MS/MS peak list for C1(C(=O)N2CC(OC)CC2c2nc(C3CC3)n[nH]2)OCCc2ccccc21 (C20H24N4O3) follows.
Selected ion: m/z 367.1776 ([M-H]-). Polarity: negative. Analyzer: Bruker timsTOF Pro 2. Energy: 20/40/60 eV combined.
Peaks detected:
<peaks>
m/z 108.056 I 24 [C5H6N3-]
m/z 133.051 I 58 [C6H5N4-]
m/z 148.088 I 185 [C8H10N3-]
m/z 158.072 I 47 [C9H8N3-]
m/z 173.083 I 75 [C9H9N4-]
m/z 175.099 I 224 [C9H11N4-]
m/z 207.126 I 999 [C10H15N4O-]
m/z 335.150 I 52 [C19H19N4O2-]
m/z 367.178 I 804 [C20H23N4O3-]
</peaks>
CCS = 191.1
